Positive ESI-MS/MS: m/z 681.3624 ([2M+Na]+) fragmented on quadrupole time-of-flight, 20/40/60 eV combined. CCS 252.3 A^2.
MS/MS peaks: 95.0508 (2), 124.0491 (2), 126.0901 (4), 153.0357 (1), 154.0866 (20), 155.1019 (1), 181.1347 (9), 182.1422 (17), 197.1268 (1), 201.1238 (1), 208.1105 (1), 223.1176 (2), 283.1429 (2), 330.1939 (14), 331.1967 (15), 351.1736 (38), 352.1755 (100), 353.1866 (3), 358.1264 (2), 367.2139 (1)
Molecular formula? C17H23N5O2. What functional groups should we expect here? amide, benzene ring. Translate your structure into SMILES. c1ccc(C)c(NC(=O)CN(CCC)C(=O)CCn2cncn2)c1.
